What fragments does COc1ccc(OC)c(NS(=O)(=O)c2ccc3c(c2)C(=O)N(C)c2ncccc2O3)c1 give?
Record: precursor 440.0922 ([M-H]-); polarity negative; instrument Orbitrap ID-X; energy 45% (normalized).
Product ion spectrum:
- Major (30-100%): 410.0442
- Moderate (5-30%): 289.0280	346.0822	360.0979
- Minor (0-5%): 225.0659	319.0712	425.0681	440.0912
